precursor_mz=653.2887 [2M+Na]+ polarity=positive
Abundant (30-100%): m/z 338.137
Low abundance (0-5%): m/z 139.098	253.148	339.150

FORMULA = C16H18FN5O
GROUPS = urea; benzene ring; aryl fluoride
SMILES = O=C(NCc1nnc2n1CCC2)NC1(c2ccccc2F)CC1
INSTRUMENT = Bruker timsTOF Pro 2
COLLISION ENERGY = 40 eV
CCS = 247.2
